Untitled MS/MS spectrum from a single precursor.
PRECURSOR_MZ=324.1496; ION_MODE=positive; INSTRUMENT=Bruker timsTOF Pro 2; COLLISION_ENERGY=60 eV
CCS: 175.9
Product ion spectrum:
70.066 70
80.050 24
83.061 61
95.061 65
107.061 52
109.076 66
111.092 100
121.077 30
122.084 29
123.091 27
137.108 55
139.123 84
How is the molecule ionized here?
[M+H]+
Mass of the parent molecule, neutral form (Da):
323.1416
Precursor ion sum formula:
C14H22N5O2S+
Assigned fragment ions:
139.123 C8H15N2+; 137.108 C8H13N2+; 122.084 C7H10N2+; 121.077 C7H9N2+; 111.092 C6H11N2+; 109.076 C6H9N2+; 107.061 C6H7N2+; 95.061 C5H7N2+
Assign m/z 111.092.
C6H11N2+
Determine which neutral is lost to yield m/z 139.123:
C6H7N3O2S
Determine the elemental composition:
C14H21N5O2S
What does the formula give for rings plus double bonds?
7
List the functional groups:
aniline nitrogen; sulfonamide; pyrazole; pyrimidine
Exam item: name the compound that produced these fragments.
N-(4,6-dimethylpyrimidin-2-yl)-3,5-diethyl-1-methyl-1H-pyrazole-4-sulfonamide
SMILES:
CCc1nn(C)c(CC)c1S(=O)(=O)Nc1nc(C)cc(C)n1
